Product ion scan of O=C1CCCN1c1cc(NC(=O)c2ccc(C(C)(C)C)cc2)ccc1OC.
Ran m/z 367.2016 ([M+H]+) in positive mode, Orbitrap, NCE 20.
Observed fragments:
S [30-100%] | 260.0487	367.2011 [C22H27N2O3+]
M [5-30%] | 161.0957 [C11H13O+]
W [0-5%] | 144.0441 [C9H6NO+]	349.1903 [C22H25N2O2+]
